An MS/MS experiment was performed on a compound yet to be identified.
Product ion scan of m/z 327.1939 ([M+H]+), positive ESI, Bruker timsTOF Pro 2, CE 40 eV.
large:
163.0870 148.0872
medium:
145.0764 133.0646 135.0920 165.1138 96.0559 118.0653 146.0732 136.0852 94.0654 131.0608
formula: C17H22N6O
groups: amide; aniline nitrogen; pyrrolidine; pyrimidine
smiles: Cc1ncc(C(=O)N2CCCC2c2ccc(N)nn2)c(C(C)C)n1
